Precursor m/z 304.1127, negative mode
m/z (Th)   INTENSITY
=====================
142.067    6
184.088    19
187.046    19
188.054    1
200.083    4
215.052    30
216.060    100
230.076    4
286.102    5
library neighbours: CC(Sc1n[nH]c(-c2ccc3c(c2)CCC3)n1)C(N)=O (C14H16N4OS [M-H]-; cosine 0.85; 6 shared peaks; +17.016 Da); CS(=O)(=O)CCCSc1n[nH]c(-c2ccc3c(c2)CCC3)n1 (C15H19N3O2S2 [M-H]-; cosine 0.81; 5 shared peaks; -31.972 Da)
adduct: [M-H]-
formula: C15H19N3O2S
neutral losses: H2O (water) to 286.102
groups: alcohol; methoxy; thioether; benzene ring
smiles: COCC(O)CSc1n[nH]c(-c2ccc3c(c2)CCC3)n1
name: (2S)-1-{[5-(2,3-dihydro-1H-inden-5-yl)-1H-1,2,4-triazol-3-yl]sulfanyl}-3-methoxypropan-2-ol
instrument: Bruker timsTOF Pro 2
collision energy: 40 eV
ccs: 180.8
